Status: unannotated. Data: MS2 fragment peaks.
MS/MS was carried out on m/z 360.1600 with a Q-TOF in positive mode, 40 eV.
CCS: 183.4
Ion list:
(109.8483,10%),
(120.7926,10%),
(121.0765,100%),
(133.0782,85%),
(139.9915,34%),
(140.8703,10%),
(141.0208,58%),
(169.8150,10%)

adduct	[M+H]+
fragments	141.0208 C6H6ClN2+; 121.0765 C7H9N2+
formula	C18H22ClN5O
groups	lactam; aniline nitrogen; pyridine; pyrazole; aryl chloride
smiles	Cn1cc(C2C(CNc3ncccc3Cl)CCC(=O)N2C2CC2)cn1
